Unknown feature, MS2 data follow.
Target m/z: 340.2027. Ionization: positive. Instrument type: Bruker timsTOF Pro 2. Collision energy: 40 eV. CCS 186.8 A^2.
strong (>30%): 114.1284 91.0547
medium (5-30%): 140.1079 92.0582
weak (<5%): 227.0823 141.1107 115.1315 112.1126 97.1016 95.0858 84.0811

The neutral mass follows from [M+H]+ as 340.2027 - 1.0073 = 339.1954 Da.
Note: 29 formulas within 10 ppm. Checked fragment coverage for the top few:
C17H26FN3O3 -1.2 ppm, 96%
C20H25N3O2 +2.2 ppm, 98%
C13H22FN9O +6.7 ppm, 98%
C17H29N3O2S -7.7 ppm, 96%
Coverage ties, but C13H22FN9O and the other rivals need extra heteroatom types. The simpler C20H25N3O2 is right (+2.2 ppm; RDBE 10).
Annotated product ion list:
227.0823 C13H11N2O2+, loss of C7H15N
140.1079 C8H14NO+, loss of C12H12N2O
114.1284 C7H16N+, loss of C13H10N2O2
112.1126 C7H14N+, loss of C13H12N2O2
97.1016 C7H13+, loss of C13H13N3O2
91.0547 C7H7+, loss of C13H19N3O2; benzyl/tropylium
Annotation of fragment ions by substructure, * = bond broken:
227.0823 *C(=O)Nc1cccn(Cc2ccccc2)c1=O
140.1079 *C(=O)N1CCCCC1CC
114.1284 *N1CCCCC1CC
112.1126 *N1CCCCC1CC
This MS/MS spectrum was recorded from c1cc(NC(=O)N2CCCCC2CC)c(=O)n(Cc2ccccc2)c1, which has the formula C20H25N3O2.
